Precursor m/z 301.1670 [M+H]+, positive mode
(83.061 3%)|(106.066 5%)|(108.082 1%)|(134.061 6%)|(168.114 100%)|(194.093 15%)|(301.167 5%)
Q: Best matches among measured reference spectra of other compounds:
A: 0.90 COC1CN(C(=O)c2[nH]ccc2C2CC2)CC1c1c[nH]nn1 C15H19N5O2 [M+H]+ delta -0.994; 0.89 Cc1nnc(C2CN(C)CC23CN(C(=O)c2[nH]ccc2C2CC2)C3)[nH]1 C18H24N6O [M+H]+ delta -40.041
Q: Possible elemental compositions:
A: C16H20N4O2 (+3.7 ppm), C13H26F2O3S (+8.8 ppm), C13H21F5N2 (-9.2 ppm); 25 CHNOPSFCl formulas within 10 ppm
Q: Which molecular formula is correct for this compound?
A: C16H20N4O2
Q: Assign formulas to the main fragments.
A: 194.093 C9H12N3O2+; 168.114 C8H14N3O+; 134.061 C8H8NO+
Q: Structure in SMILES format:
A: Cc1cnn(C2C(O)CC2NC(=O)c2[nH]ccc2C2CC2)c1
Q: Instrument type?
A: Bruker timsTOF Pro 2
Q: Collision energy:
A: 20 eV
